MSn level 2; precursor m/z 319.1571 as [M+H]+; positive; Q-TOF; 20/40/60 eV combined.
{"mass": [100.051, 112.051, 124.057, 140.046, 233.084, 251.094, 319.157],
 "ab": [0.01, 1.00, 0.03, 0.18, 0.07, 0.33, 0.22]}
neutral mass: 318.1492
candidate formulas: C16H19FN4O2 (+1.9 ppm), C19H18N4O (+5.5 ppm), C9H16F2N10O (+6.8 ppm), C9H24FN4O5P (+9.4 ppm); 37 CHNOPSFCl formulas within 10 ppm
formula: C16H19FN4O2
smiles: Cn1cnn(CC(=O)N(c2ccc(F)cc2)C2CCCC2)c1=O
